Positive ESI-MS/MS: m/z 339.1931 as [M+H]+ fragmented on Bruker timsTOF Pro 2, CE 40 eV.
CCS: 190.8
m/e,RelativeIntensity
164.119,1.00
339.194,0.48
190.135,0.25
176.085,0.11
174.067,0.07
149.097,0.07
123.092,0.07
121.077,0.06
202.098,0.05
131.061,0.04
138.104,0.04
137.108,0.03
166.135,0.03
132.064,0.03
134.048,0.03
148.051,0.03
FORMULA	C18H22N6O
SMILES	CCc1cc(N2CCN(c3cccc4[nH]c(=O)[nH]c34)CC2)nc(C)n1
